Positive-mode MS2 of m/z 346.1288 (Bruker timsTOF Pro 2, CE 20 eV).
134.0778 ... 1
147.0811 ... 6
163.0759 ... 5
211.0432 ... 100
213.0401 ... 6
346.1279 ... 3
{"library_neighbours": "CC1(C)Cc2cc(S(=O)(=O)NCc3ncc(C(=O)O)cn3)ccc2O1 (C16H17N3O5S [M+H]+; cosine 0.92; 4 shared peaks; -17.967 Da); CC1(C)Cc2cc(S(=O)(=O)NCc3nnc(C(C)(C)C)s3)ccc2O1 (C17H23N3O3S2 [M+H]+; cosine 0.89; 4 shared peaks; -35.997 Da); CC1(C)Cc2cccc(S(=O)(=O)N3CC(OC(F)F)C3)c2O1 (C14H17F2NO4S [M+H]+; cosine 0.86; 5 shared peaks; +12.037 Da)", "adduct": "[M+H]+", "neutral_mass": "345.1210", "candidate_formulas": "C16H21F2NO3S (+1.5 ppm), C13H26Cl2FN3S (+1.9 ppm), C13H20ClN5O4 (+3.3 ppm); 67 CHNOPSFCl formulas within 10 ppm", "formula": "C16H21F2NO3S", "fragments": "211.0432 C10H11O3S+", "rdbe": "6", "smiles": "CC1(C)Cc2cc(S(=O)(=O)NC3CCCC(F)(F)C3)ccc2O1"}
